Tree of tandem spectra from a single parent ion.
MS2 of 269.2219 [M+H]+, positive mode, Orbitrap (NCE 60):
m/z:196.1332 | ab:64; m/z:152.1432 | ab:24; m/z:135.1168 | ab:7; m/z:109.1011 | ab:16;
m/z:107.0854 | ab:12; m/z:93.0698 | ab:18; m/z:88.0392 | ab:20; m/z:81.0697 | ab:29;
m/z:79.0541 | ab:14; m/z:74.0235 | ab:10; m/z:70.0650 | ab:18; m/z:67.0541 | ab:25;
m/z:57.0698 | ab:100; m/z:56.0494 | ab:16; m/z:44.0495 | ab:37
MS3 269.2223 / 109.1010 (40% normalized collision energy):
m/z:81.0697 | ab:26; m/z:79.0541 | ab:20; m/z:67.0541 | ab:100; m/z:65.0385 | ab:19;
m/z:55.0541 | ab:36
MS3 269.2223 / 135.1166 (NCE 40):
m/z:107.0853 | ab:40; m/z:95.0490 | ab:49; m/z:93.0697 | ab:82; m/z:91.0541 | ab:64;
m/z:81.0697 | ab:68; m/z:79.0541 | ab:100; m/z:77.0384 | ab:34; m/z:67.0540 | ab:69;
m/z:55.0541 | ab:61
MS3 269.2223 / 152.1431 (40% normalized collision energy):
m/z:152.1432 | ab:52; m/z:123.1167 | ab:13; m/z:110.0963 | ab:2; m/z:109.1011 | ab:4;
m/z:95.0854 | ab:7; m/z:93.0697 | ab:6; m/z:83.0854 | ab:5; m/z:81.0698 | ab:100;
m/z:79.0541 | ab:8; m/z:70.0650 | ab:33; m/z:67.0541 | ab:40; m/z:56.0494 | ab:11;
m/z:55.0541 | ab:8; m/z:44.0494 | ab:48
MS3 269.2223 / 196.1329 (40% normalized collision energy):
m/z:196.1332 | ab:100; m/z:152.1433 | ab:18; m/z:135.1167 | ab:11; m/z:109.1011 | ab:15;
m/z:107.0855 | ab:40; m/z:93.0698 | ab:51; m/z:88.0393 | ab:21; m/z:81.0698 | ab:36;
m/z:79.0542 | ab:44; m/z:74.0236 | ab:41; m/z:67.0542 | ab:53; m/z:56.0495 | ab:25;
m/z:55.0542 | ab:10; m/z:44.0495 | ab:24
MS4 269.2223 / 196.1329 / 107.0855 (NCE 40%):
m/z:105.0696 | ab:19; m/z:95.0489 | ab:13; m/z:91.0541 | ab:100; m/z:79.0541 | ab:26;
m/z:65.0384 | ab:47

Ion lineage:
C15H29N2O2+, minus C7H16N2O2 gives C8H13+
C15H29N2O2+, minus C5H14N2O2 gives C10H15+
C15H29N2O2+, minus C5H11NO2 gives C10H18N+
C15H29N2O2+, minus C4H11N gives C11H18NO2+, minus C3H7NO2 gives C8H11+
1. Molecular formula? C15H28N2O2
2. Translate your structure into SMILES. CC(C)(C)OC(=O)N1CCC2(CCC(N)CC2)CC1
